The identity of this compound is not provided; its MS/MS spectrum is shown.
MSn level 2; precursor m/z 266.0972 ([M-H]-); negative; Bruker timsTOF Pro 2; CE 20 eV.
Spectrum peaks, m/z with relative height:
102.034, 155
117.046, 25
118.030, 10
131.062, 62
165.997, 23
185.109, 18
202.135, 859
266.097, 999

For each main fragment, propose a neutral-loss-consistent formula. 102.034 C7H4N-. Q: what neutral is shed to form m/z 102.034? C5H12N2O2S. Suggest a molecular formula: C12H17N3O2S. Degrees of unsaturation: 6. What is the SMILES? NC(CCC)CNS(=O)(=O)c1ccc(C#N)cc1. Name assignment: N-(2-aminopentyl)-4-cyanobenzene-1-sulfonamide.
